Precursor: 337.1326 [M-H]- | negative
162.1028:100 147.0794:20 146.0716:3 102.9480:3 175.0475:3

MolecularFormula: C15H22N4O3S. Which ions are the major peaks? 162.1028 C9H12N3-; 147.0794 C8H9N3-; 146.0716 C8H8N3-. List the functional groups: aniline nitrogen; sulfonamide; urea; benzene ring. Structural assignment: Cc1cc2c(cc1NC(=O)NC1CCCC1)N(C)S(=O)(=O)N2C. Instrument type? Orbitrap ID-X. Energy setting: 60% (normalized).
